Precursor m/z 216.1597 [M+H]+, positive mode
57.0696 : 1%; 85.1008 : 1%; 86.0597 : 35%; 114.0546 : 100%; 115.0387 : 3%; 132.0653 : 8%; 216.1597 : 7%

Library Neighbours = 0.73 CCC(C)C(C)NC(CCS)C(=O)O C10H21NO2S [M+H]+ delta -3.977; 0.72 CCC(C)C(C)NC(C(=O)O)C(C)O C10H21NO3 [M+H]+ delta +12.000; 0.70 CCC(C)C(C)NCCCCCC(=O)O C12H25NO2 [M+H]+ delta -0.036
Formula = C11H21NO3
Fragments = 132.0653 C5H10NO3+; 114.0546 C5H8NO2+; 86.0597 C4H8NO+
Groups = ester; ketone; primary amine
Name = Hexaminolevulinate
Smiles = CCCCCCOC(=O)CCC(=O)CN
Instrument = Orbitrap ID-X
Collision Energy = 20% (normalized)
